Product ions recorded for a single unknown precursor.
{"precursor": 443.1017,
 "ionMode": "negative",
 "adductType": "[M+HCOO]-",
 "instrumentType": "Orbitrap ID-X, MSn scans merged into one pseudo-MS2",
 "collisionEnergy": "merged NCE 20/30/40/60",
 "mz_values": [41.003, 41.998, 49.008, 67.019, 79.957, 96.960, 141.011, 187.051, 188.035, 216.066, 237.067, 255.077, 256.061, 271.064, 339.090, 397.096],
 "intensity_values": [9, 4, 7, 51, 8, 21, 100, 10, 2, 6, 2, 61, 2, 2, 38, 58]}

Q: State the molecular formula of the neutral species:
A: C21H19ClN2O4
Q: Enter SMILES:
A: Cc1ccc(NC(=O)c2ccco2)cc1NC(=O)COc1ccc(Cl)cc1C
Q: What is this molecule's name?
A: N-(3-{[(4-chloro-2-methylphenoxy)acetyl]amino}-4-methylphenyl)-2-furamide
